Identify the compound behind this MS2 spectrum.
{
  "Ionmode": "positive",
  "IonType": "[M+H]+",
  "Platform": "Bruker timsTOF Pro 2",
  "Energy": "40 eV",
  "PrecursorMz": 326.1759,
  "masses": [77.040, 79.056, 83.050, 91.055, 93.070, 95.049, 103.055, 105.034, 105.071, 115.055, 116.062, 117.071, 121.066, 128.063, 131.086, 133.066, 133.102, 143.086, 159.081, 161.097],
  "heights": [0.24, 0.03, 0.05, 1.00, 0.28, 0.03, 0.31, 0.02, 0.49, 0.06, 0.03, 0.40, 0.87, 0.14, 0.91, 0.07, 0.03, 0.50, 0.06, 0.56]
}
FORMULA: C20H23NO3
SMILES: C1COCCC1(C(=O)N1CCCc2occc2C1)c1ccccc1
